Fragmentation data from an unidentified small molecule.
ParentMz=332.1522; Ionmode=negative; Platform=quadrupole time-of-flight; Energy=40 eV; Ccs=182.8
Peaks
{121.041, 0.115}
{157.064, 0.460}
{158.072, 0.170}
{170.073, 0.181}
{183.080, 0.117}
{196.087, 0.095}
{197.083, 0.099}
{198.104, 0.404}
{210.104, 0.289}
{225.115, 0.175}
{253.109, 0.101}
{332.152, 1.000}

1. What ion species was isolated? [M-H]-
2. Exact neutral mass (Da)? 333.1590
3. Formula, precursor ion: C19H18N5O-
4. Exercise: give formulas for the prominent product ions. 253.109 C14H13N4O-; 225.115 C13H13N4-; 210.104 C13H12N3-; 198.104 C12H12N3-; 197.083 C11H9N4-; 170.073 C10H8N3-; 158.072 C9H8N3-; 121.041 C6H5N2O-
5. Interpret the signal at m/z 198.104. C12H12N3-
6. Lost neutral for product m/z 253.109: C5H5N
7. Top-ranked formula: C19H19N5O
8. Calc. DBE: 13
9. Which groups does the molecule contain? amide, benzene ring, pyridine, piperidine
10. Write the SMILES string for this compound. O=C(c1ccncc1)N1CCCC(c2nc(-c3ccccc3)n[nH]2)C1
